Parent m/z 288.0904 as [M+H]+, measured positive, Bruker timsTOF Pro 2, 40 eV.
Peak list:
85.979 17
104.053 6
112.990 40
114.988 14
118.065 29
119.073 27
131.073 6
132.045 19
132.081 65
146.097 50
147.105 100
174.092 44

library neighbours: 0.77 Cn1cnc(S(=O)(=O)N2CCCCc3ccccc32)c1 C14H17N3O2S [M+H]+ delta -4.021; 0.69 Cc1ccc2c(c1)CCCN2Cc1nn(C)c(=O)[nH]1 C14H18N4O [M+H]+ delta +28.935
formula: C15H14ClN3O
fragments: 174.092 C11H12NO+; 147.105 C10H13N+; 146.097 C10H12N+; 132.081 C9H10N+; 112.990 C4H2ClN2+
smiles: O=C(c1ncncc1Cl)N1CCCCc2ccccc21
